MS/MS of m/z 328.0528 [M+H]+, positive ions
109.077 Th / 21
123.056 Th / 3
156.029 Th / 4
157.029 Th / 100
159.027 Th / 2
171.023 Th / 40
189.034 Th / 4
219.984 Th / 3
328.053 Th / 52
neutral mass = 327.0444
formula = C13H14ClN3O3S
precursor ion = C13H15ClN3O3S+
smiles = c1(Cl)ccc(NS(=O)(=O)c2cnc3n2CCC3)cc1OC
instrument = Bruker timsTOF Pro 2
collision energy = 20 eV
ccs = 175.0
